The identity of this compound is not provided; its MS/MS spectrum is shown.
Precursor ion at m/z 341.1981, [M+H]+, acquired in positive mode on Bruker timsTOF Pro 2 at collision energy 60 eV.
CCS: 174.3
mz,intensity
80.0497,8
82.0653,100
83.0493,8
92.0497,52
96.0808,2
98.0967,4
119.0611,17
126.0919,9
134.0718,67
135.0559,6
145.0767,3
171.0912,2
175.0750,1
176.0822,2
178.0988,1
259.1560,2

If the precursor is [M+H]+, then M = 341.1981 - 1.0073 = 340.1908 Da.
Candidate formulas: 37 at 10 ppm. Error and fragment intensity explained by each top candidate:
C12H24N10S +0.6 ppm, 100%
C19H24N4O2 +2.6 ppm, 100%
C14H22F2N8 -8.0 ppm, 100%
Same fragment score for C19H24N4O2 and C12H24N10S; reported formula C19H24N4O2 (error +2.6 ppm, RDBE 10).
Which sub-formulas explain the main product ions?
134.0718 C7H8N3+, loss of C12H17NO2
126.0919 C7H12NO+, loss of C12H13N3O
119.0611 C7H7N2+, loss of C12H18N2O2
92.0497 C6H6N+, loss of C13H19N3O2
83.0493 C5H7O+, loss of C14H18N4O
82.0653 C5H8N+, loss of C14H17N3O2
80.0497 C5H6N+, loss of C14H19N3O2
On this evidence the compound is 2-{5-[(1-cyclobutanecarbonylpiperidin-4-yl)methyl]-1,2,4-oxadiazol-3-yl}-6-methylpyridine (C19H24N4O2), SMILES Cc1cccc(-c2noc(CC3CCN(C(=O)C4CCC4)CC3)n2)n1.
